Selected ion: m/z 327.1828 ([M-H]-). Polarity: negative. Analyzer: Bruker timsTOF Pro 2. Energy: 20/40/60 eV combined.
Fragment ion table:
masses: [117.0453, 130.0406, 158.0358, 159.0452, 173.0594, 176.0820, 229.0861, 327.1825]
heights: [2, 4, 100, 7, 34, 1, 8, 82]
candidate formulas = C18H24N4O2 (+0.5 ppm), C12H30Cl2N6 (-2.5 ppm), C11H21FN10O (+5.2 ppm), C13H30FN2O4P (-8.1 ppm), C15H28N4O2S (-9.8 ppm); 30 CHNOPSFCl formulas within 10 ppm
formula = C18H24N4O2
fragments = 229.0861 C12H11N3O2-, 158.0358 C8H4N3O-, 130.0406 C7H4N3-
smiles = N1(C(C)c2nc(-c3ccc(NC(C)=O)cc3)no2)C(C)CCC1C
